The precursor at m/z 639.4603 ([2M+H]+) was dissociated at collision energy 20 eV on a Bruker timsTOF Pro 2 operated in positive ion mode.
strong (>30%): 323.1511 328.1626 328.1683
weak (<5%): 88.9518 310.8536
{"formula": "C18H29N3O2", "precursor_ion": "C36H59N6O4+", "rdbe": "6"}
